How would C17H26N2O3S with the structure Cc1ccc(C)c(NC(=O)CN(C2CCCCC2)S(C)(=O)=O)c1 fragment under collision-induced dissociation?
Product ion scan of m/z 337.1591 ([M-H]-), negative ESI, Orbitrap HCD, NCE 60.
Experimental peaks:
|| n || mz || RelativeIntensity % || Annotation ||
|| 1 || 60.9748 || 6 || CHOS- ||
|| 2 || 63.9619 || 25 || O2S- ||
|| 3 || 78.9853 || 39 || CH3O2S- ||
|| 4 || 120.0814 || 100 || C8H10N- ||
|| 5 || 130.0659 || 3 || C9H8N- ||
|| 6 || 134.0482 || 2 ||  ||
|| 7 || 216.0695 || 12 || C9H14NO3S- ||
|| 8 || 241.1707 || 3 || C16H21N2- ||
|| 9 || 259.1815 || 52 || C16H23N2O- ||
|| 10 || 280.1121 || 3 ||  ||
